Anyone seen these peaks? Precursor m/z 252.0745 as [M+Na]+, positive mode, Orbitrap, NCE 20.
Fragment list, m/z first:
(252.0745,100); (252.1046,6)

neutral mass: 229.0851
formula: C12H11N3O2
